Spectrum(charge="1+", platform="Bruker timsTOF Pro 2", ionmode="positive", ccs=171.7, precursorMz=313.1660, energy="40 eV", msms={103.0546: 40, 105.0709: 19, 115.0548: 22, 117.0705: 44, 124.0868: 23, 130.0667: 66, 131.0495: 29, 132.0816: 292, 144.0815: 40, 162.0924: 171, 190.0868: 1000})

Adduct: [M+H]+
Formula: C17H20N4O2
Smiles: Cc1nnc(CN2Cc3ccccc3C(C(=O)O)C2)n1C1CC1
